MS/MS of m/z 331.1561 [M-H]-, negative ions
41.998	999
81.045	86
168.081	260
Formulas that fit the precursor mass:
C20H20N4O (-1.0 ppm), C9H25FN6O4S (-2.5 ppm), C15H20F4N4 (+2.9 ppm); 22 CHNOPSFCl formulas within 5 ppm
Empirical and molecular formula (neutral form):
C20H20N4O
Fragment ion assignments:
168.081 C12H10N-, 81.045 C4H5N2-, 41.998 CNO-
Which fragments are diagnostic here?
41.998 = cyanate
Proposed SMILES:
O=C(NC1CCc2nc[nH]c2C1)c1cc(C2CC2)nc2ccccc12
MS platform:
Orbitrap ID-X
Collision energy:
60% (normalized)
